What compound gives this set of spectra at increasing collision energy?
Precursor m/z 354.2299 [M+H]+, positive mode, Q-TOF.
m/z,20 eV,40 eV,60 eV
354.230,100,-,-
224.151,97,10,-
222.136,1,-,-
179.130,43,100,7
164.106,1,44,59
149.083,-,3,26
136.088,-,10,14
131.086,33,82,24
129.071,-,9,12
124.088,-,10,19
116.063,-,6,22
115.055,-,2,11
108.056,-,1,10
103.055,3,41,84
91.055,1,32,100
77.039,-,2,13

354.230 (C20H28N5O+) is most intense at low collision energy but is overtaken by 91.055 (C7H7+) at high collision energy.
Fragments: 224.151 C10H18N5O+; 179.130 C9H15N4+; 164.106 C10H14NO+; 149.083 C7H9N4+; 136.088 C7H10N3+; 131.086 C10H11+; 129.071 C10H9+; 124.088 C6H10N3+
Formula: C20H27N5O
Smiles: Cc1cc(N2CCN(CC(=O)NC3(c4ccccc4)CCC3)CC2)n[nH]1
